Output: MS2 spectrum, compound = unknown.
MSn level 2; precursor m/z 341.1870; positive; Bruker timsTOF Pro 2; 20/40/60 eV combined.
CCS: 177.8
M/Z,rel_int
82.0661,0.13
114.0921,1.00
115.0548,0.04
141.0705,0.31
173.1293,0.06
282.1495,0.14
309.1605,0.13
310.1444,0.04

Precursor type [M+H]+; M(neutral) = 341.1870 - 1.0073 = 340.1797 Da.
Note: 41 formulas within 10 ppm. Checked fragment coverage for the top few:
C13H24N8OS +1.0 ppm, 100%
C20H24N2O3 +3.0 ppm, 100%
C14H25N6O2P +6.1 ppm, 100%
C13H21FN8O2 +7.6 ppm, 100%
Rather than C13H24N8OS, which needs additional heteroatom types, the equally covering C20H24N2O3 is selected (+3.0 ppm, RDBE 10).
MS2 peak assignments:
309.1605 C19H21N2O2+, loss of methanol (CH4O)
282.1495 C18H20NO2+, loss of C2H5NO
141.0705 C11H9+, loss of C9H16N2O3
114.0921 C6H12NO+, loss of C14H13NO2
82.0661 C5H8N+, loss of C15H17NO3
Record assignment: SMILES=CNC(=O)C1(COC)CCCN1C(=O)Cc1cccc2ccccc12; formula=C20H24N2O3
